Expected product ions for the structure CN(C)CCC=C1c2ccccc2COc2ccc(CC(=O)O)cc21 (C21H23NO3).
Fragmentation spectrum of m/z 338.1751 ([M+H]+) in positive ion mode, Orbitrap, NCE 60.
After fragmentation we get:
(58.0649;845)[C3H8N+] (70.0648;287)[C4H8N+] (84.0804;999)[C5H10N+] (91.0539;569)[C7H7+] (115.0540;428)[C9H7+] (117.0696;602)[C9H9+] (123.0438;584)[C7H7O2+] (129.0695;265)[C10H9+] (137.0595;455)[C8H9O2+] (141.0697;541)[C11H9+] (165.0545;935)[C9H9O3+] (179.0855;358)[C14H11+] (204.0933;280)[C16H12+] (229.1014;437)[C18H13+] (232.0885;595)[C17H12O+] (247.1120;428)[C18H15O+]
